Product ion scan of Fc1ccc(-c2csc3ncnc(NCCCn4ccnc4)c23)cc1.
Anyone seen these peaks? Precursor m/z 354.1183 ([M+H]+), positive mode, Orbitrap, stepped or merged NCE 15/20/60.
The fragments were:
<masses>286.081 216.028 258.050 189.017 354.118 241.023 214.012 231.039 229.023 198.059</masses>
<heights>1.000 0.497 0.325 0.168 0.078 0.056 0.044 0.043 0.023 0.020</heights>
<assignment>"C15H13FN3S+" "" "C13H9FN3S+" "" "C18H17FN5S+" "C13H6FN2S+" "C12H5FNS+" "C12H8FN2S+" "C12H6FN2S+" ""</assignment>
